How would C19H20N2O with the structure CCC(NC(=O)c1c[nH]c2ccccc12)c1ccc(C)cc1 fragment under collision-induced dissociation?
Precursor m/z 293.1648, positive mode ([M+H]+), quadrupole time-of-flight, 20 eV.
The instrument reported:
- tall (over 30%): 105.0702, 133.1018, 161.0715
- medium (5 to 30%): 118.0657, 144.0450, 293.1645
